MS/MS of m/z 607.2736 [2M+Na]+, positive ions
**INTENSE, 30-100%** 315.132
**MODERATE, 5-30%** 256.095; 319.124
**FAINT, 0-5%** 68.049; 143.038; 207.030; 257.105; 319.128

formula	C15H20N2O4
fragments	315.132 C15H20N2NaO4+, 256.095 C13H15NNaO3+
rdbe	7
smiles	NC(=O)CC1(O)CCCN(C(=O)c2ccoc2C2CC2)C1
name	2-[1-(2-cyclopropylfuran-3-carbonyl)-3-hydroxypiperidin-3-yl]acetamide
instrument	Bruker timsTOF Pro 2
collision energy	60 eV
ccs	235.3
